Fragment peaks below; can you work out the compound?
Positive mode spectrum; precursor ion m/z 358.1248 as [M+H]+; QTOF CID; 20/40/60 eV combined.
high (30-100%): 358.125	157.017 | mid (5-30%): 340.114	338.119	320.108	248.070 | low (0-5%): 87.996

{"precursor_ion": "C15H19ClF2N5O+", "neutral_losses": "FH (hydrogen fluoride) to 338.119", "formula": "C15H18ClF2N5O", "smiles": "Cc1c(Cl)c(C(=O)Nc2cc(C3CCC(F)(F)CC3)n[nH]2)nn1C"}
